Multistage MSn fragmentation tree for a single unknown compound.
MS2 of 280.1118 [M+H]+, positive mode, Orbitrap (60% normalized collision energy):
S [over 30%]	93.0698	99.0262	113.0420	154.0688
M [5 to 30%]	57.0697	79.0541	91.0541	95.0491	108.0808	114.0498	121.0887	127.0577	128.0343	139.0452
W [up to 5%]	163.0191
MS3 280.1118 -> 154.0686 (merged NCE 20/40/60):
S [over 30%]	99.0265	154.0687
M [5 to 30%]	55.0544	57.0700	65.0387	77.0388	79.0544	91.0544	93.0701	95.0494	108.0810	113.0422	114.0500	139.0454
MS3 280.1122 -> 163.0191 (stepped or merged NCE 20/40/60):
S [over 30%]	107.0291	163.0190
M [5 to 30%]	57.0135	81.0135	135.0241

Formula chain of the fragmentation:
C13H18N3O2S+ -(C5H6N2O2)-> C8H12NS+
C13H18N3O2S+ -(C6H13O2)-> C7H5N3S+
State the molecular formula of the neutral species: C13H17N3O2S. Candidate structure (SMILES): Cc1ocnc1C(=O)NCc1nc(C(C)(C)C)cs1.
